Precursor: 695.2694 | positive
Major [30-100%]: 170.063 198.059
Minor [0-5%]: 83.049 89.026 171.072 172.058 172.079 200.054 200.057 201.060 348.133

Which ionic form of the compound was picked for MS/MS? [2M+H]+
Calc. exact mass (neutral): 347.1304
What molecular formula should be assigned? C17H21N3O3S
For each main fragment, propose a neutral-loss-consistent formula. 198.059 C9H12NO2S+, 170.063 C8H12NOS+, 83.049 C5H7O+
Substructures: amide; thioether; benzene ring
Suggested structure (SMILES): NC(=O)Cc1ccc(NC(=O)C2CSCN2C(=O)C2CCC2)cc1
What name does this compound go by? N-[4-(carbamoylmethyl)phenyl]-3-cyclobutanecarbonyl-1,3-thiazolidine-4-carboxamide
Which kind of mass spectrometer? Bruker timsTOF Pro 2
Collision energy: 40 eV
Collision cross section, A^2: 263.1
